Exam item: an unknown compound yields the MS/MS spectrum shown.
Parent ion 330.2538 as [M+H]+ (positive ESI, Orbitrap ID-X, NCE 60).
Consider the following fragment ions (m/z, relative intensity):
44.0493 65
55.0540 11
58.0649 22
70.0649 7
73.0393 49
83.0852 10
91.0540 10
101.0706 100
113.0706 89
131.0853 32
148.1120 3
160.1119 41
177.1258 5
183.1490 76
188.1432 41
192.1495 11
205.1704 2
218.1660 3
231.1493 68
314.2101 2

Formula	C20H31N3O
Groups	tertiary amine, urea, benzene ring, pyrrolidine
Smiles	O=C(NCCCN1CCC(c2ccccc2)C1)NC1CCCCC1
